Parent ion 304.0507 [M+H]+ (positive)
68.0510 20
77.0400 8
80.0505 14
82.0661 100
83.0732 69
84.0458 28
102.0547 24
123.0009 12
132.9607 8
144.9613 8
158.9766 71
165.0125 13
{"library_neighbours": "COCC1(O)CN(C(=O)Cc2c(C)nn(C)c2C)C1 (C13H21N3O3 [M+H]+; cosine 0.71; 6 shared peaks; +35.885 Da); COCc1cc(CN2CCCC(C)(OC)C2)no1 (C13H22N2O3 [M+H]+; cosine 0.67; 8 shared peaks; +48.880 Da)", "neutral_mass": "303.0429", "candidate_formulas": "C13H15Cl2NO3 (+1.7 ppm), C11H11ClFN3O4 (+4.0 ppm), C7H9F4N5O2S (+7.0 ppm); 57 CHNOPSFCl formulas within 10 ppm", "formula": "C13H15Cl2NO3", "rdbe": "6", "smiles": "O=C(O)CCN1CCC(Oc2ccc(Cl)c(Cl)c2)C1", "instrument": "Bruker timsTOF Pro 2", "collision_energy": "60 eV", "ccs": "170.9"}
